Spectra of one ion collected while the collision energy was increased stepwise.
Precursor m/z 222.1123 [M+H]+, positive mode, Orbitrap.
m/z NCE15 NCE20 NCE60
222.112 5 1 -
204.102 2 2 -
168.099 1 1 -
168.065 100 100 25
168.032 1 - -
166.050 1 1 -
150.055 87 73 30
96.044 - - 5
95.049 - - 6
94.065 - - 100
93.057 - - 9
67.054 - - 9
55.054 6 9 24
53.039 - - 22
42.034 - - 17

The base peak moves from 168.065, C8H10NO3+, at the lowest energy to 94.065, C6H8N+, at the highest.
Annotate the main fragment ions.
168.065 C8H10NO3+; 150.055 C8H8NO2+; 94.065 C6H8N+; 55.054 C4H7+; 53.039 C4H5+
MolecularFormula:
C12H15NO3
Deduced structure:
Cc1cc(C)c(C(=O)O)c(OC2CCC2)n1
